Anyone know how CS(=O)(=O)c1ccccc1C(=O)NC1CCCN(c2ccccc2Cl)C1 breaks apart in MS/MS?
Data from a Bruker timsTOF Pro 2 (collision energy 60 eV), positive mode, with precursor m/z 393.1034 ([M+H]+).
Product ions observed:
104.026 92
111.000 194
117.058 94
118.066 115
130.066 169
138.011 717
140.027 432
144.081 92
151.993 147
152.027 238
158.097 104
166.042 343
182.027 108
183.011 1000
194.073 503
